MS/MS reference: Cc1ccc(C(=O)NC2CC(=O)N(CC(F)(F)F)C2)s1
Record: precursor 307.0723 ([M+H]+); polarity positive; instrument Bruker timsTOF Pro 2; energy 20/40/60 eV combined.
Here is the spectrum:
m/z 83.0104 Th, 5 C2H2F3+ / 90.0151 Th, 4 C3H2F2N+ / 91.0357 Th, 5 / 96.0445 Th, 7 C5H6NO+ / 97.0110 Th, 3 C5H5S+ / 98.0400 Th, 3 / 99.0266 Th, 13 C5H7S+ / 110.0213 Th, 16 C3H3F3N+ / 118.0466 Th, 5 C5H6F2N+ / 125.0057 Th, 41 C6H5OS+ / 127.0015 Th, 2 / 138.0526 Th, 11 C5H7F3N+ / 142.0326 Th, 50 C6H8NOS+ / 144.0302 Th, 3 / 146.0416 Th, 27 C6H6F2NO+ / 166.0479 Th, 100 C6H7F3NO+ / 307.0730 Th, 4 C12H14F3N2O2S+.
